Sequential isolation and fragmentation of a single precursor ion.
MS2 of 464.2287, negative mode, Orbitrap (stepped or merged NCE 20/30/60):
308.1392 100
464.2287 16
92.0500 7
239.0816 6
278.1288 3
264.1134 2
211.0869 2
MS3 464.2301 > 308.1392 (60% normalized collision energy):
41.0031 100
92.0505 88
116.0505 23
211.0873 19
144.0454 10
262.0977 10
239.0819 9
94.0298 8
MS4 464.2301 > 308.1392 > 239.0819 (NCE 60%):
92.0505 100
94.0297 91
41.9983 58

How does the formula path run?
C25H30N5O4- -(C7H12N2O2)-> C18H18N3O2- -(C4H7N)-> C14H11N2O2-
ADDUCT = [M-H]-
FORMULA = C25H31N5O4
SMILES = O=C(NCCN1CCOCC1)Nc1ccc(C(=O)C=Cc2cccc(N3CCOCC3)n2)cc1
